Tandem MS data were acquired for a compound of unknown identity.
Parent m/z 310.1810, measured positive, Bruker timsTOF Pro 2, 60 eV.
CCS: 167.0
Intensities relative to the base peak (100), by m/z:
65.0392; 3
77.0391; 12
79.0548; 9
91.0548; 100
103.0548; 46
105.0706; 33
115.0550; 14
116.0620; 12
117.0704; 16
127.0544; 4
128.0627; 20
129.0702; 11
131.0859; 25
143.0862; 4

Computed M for [M+H]+: 310.1810 - 1.0073 = 309.1737
Elemental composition C20H23NO2 (+2.7 ppm, RDBE 10), picked from 20 formulas within 10 ppm.
Peak-by-peak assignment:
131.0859 C10H11+, loss of C10H13NO2
128.0627 C10H8+, loss of C10H16NO2
117.0704 C9H9+, loss of C11H15NO2
115.0550 C9H7+, loss of C11H17NO2
105.0706 C8H9+, loss of C12H15NO2
103.0548 C8H7+, loss of C12H17NO2
91.0548 C7H7+, loss of C13H17NO2; benzyl/tropylium
The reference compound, O=C(NCCc1ccccc1)C1(c2ccccc2)CCOCC1, has the formula C20H23NO2.
